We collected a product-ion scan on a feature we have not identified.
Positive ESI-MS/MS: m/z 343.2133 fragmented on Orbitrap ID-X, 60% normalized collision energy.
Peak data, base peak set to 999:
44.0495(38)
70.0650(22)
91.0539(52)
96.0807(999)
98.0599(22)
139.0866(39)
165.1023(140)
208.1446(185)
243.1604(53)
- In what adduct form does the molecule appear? [M+H]+
- What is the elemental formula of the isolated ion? C19H27N4O2+
- How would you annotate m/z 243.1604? C14H19N4+
- Determine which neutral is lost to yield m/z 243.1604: C5H8O2
- Diagnostic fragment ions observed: 91.0539 = benzyl/tropylium
- Predicted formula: C19H26N4O2
- Number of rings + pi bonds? 9
- Notes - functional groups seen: amide, tertiary amine, benzene ring, piperidine
- Top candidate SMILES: CC(C)c1nnc(C2CCN(CC(=O)NCc3ccccc3)CC2)o1
